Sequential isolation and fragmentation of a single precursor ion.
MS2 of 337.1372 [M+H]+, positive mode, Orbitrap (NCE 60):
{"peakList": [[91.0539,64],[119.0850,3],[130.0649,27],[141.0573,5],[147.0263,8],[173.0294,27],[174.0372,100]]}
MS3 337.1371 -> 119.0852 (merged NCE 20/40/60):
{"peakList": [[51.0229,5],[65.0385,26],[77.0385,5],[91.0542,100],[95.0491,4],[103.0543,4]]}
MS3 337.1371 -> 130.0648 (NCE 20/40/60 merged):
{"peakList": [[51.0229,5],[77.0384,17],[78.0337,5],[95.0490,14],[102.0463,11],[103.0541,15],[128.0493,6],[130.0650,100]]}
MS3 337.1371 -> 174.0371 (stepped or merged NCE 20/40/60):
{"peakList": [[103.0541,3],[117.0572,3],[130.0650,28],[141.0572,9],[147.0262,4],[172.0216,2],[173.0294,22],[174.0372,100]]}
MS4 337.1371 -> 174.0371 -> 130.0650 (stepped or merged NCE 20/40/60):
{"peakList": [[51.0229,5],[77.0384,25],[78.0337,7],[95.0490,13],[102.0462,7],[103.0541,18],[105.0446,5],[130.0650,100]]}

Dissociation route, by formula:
C20H21N2OS+ -(C11H10N2OS)-> C9H11+
C20H21N2OS+ -(C11H13NOS)-> C9H8N+
C20H21N2OS+ -(C10H13NO)-> C10H8NS+ -(CS)-> C9H8N+
Question: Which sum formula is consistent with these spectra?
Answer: C20H20N2OS
Question: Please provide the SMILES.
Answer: CCC(C(=O)NCc1cccnc1-c1ccsc1)c1ccccc1
